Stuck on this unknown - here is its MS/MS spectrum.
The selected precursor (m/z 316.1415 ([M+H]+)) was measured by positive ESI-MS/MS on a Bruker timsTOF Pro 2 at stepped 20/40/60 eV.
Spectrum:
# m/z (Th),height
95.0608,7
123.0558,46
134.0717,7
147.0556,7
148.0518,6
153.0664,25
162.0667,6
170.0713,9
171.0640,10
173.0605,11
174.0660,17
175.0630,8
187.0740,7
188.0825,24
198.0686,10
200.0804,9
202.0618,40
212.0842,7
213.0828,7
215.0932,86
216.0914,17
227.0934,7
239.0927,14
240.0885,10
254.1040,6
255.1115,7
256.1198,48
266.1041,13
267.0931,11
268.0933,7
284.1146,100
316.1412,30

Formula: C15H17N5O3
Name: N-[3-(furan-2-yl)-1-methyl-1H-pyrazol-4-yl]-3-(methoxymethyl)-1-methyl-1H-pyrazole-4-carboxamide
Smiles: COCc1nn(C)cc1C(=O)Nc1cn(C)nc1-c1ccco1
